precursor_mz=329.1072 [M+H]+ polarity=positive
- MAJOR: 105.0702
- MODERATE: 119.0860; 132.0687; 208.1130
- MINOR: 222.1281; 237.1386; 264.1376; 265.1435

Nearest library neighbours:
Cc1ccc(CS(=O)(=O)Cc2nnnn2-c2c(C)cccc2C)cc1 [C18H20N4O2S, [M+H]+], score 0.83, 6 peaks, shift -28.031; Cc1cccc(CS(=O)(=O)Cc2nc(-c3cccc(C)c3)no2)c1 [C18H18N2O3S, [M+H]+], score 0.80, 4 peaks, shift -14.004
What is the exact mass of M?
328.0994
Best-fit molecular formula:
C16H16N4O2S
Composition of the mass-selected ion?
C16H17N4O2S+
Major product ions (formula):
105.0702 C8H9+
Ring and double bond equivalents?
11
What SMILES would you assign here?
Cc1ccc(CS(=O)(=O)Cc2nnnn2-c2ccccc2)cc1
Which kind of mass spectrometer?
Bruker timsTOF Pro 2
Energy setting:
20 eV
Collision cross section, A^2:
168.3
